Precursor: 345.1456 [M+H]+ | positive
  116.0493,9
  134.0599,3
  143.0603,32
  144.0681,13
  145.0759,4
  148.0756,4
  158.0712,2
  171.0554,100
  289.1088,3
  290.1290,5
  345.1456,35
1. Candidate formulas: C19H16N6O (-0.7 ppm), C16H25O6P (-1.6 ppm), C17H25ClO5 (-2.1 ppm), C18H20F4O2 (-4.7 ppm), C8H19ClF2N10O (-4.8 ppm); 34 CHNOPSFCl formulas within 5 ppm
2. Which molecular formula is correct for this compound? C19H16N6O
3. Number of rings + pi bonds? 15
4. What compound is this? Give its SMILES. Cc1nc(-c2cccc(NC(=O)c3ccc(-n4ccnc4)cc3)c2)n[nH]1
5. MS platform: Orbitrap ID-X
6. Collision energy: stepped or merged NCE 20/45/60
